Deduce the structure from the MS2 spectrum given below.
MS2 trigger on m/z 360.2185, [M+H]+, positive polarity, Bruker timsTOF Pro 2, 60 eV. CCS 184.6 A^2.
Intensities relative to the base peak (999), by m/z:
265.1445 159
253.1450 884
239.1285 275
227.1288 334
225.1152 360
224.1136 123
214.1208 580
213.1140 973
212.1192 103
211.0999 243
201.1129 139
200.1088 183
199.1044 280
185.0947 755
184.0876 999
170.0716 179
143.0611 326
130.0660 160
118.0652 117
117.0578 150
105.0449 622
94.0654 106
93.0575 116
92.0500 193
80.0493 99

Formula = C22H25N5
Rdbe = 13
Groups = aniline nitrogen; pyridine; piperidine; pyrimidine
Smiles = Cc1nc(-c2cccnc2)nc(N2CCC(Cc3cccnc3)CC2)c1C
